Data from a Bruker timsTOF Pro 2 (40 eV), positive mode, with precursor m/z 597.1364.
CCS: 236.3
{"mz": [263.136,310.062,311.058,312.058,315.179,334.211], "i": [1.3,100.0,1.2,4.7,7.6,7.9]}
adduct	[2M+Na]+
formula	C14H13N3O2S
